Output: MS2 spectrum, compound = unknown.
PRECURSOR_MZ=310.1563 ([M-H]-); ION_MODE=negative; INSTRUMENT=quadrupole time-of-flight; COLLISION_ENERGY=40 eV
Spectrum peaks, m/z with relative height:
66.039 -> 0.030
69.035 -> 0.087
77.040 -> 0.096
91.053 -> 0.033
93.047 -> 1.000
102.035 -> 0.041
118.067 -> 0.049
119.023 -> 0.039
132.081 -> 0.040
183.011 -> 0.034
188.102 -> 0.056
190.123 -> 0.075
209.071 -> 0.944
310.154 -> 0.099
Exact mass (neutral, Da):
311.1634
Determine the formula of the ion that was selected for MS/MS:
C18H20N3O2-
Base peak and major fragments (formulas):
209.071 C13H9N2O-; 190.123 C12H16NO-; 132.081 C9H10N-; 118.067 C8H8N-; 102.035 C7H4N-; 93.047 C5H5N2-; 77.040 C6H5-; 69.035 C4H5O-
Peak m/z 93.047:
C5H5N2-
What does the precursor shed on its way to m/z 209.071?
C5H11NO
Elemental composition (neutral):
C18H21N3O2
Unsaturation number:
10
Structural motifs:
amide; alcohol; tertiary amine; benzene ring; pyridine; piperidine
Enter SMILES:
O=C(Nc1cccnc1)C(c1ccccc1)N1CCC(O)CC1
